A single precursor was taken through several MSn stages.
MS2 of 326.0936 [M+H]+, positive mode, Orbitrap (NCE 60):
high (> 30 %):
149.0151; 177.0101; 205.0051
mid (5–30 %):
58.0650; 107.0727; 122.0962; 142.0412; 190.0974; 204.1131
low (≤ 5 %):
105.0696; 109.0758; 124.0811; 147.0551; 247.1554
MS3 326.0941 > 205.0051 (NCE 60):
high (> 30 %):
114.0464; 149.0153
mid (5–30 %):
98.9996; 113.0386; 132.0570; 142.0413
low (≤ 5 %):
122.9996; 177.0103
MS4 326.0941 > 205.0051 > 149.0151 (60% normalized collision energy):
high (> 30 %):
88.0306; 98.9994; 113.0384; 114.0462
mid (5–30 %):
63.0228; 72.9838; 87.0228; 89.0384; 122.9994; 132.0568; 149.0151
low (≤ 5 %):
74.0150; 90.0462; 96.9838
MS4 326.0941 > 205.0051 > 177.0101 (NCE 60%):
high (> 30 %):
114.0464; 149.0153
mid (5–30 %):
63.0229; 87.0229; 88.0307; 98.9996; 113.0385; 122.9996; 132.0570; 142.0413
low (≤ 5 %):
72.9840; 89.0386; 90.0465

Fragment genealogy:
C19H17ClNO2+ -(C8H11N)-> C11H6ClO2+ -(C2O2)-> C9H6Cl+
C19H17ClNO2+ -(C8H11N)-> C11H6ClO2+ -(CO)-> C10H6ClO+
1. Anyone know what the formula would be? C19H16ClNO2
2. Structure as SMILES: Cc1cccc(C)c1NC(=O)C1=Cc2cc(Cl)ccc2OC=C1
